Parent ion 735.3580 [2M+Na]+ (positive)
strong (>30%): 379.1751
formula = C19H24N4O3
fragments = 379.1751 C19H24N4NaO3+
instrument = Bruker timsTOF Pro 2
collision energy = 40 eV
ccs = 258.9
